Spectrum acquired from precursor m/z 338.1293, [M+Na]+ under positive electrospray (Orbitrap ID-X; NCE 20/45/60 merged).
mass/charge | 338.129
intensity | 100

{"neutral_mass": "315.1405", "formula": "C17H21N3OS"}
